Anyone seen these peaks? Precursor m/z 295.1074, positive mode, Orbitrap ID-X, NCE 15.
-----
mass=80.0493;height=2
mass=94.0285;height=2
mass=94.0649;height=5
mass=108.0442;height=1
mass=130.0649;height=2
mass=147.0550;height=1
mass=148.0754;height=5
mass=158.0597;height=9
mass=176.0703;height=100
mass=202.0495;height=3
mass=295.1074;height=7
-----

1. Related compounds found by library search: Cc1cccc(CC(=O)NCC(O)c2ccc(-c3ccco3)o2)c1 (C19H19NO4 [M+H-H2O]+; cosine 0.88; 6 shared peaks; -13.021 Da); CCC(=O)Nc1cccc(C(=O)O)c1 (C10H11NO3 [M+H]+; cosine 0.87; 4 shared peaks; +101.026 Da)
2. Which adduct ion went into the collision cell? [M+H-H2O]+
3. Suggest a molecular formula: C17H16N2O4
4. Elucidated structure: O=C(NCC(O)c1ccc(-c2ccco2)o1)Nc1ccccc1
